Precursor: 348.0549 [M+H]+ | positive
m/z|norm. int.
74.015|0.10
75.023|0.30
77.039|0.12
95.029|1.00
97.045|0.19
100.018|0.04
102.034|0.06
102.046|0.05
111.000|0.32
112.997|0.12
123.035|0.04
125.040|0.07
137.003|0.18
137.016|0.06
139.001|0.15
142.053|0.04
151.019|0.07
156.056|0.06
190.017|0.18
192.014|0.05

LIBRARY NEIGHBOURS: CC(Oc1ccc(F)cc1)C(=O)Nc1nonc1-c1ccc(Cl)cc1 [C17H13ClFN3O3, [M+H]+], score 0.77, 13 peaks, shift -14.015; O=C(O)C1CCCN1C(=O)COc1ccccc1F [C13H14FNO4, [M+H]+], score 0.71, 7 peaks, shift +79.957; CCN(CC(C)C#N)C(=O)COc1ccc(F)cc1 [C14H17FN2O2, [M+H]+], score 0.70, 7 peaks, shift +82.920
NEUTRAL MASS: 347.0473
CANDIDATE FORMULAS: C16H11ClFN3O3 (+0.9 ppm), C11H20Cl2FN3S2 (+4.8 ppm), C11H11F2N5O4S (-6.8 ppm), C14H10ClF4N3O (+8.0 ppm), C11H9ClF3N7O (-9.5 ppm); 104 CHNOPSFCl formulas within 10 ppm
FORMULA: C16H11ClFN3O3
SMILES: c1cc(OCC(=O)Nc2nonc2-c2ccc(Cl)cc2)ccc1F
INSTRUMENT: Bruker timsTOF Pro 2
COLLISION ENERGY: 60 eV
CCS: 175.8
